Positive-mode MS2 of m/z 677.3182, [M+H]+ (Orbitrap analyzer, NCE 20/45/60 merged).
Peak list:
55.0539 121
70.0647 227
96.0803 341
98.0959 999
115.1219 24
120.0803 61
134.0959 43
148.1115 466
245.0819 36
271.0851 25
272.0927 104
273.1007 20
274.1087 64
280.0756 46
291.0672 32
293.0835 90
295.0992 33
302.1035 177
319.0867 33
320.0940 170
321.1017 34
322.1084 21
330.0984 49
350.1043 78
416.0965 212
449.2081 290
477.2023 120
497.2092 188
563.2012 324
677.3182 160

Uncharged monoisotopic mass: 676.3097. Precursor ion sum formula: C35H40F3N8O3+. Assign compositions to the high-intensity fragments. 563.2012 C29H26F3N6O3+, 497.2092 C28H26FN6O2+, 449.2081 C27H25N6O+, 416.0965 C19H13F3N5O3+, 148.1115 C10H14N+, 98.0959 C6H12N+, 96.0803 C6H10N+, 70.0647 C4H8N+. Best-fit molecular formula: C35H39F3N8O3. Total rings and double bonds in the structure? 19. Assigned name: NMS-P715. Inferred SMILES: C1Cc2c(C(=O)Nc3c(CC)cccc3CC)nn(C)c2-c2nc(Nc3ccc(C(=O)NC4CCN(C)CC4)cc3OC(F)(F)F)ncc21.
